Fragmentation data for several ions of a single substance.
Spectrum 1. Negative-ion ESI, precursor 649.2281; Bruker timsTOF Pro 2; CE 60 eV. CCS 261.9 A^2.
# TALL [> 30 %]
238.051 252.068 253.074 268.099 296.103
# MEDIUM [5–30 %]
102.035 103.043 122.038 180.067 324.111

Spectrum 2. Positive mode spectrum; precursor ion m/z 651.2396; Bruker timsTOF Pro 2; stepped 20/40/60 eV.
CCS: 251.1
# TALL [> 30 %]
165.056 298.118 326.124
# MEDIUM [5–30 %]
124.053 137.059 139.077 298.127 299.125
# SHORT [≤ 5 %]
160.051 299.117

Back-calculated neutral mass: 325.1177 from 649.2281 as [2M-H]-, 325.1162 from 651.2396 as [2M+H]+.
Empirical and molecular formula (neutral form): C16H15N5O3. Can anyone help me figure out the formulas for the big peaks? from the [2M+H]+ precursor, 326.124 C16H16N5O3+; 165.056 C9H9O3+; 139.077 C8H11O2+; 137.059 C8H9O2+. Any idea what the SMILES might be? COc1cc(OC)cc(C(=O)Nc2cccc(-c3nnn[nH]3)c2)c1.
